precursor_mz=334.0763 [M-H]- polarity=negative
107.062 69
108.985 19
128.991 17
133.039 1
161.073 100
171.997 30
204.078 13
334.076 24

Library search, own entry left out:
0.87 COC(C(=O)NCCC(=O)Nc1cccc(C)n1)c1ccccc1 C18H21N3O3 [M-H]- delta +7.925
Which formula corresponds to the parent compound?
C16H15ClFN3O2
Determine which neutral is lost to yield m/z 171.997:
C9H10N2O
Functional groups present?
amide, benzene ring, pyridine, aryl fluoride, aryl chloride
Putative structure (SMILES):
n1cc(C)ccc1NC(=O)CCNC(=O)c1ccc(Cl)cc1F
MS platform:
Bruker timsTOF Pro 2
CE:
stepped 20/40/60 eV
CCS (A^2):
177.5
